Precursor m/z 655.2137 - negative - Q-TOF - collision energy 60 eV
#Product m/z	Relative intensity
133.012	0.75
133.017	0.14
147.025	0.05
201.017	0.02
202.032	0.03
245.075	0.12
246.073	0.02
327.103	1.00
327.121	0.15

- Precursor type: [2M-H]-
- What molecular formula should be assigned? C15H16N6OS
- Candidate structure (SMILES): O=C(c1cc2ccccc2s1)N1CCN(Cc2nnn[nH]2)CC1
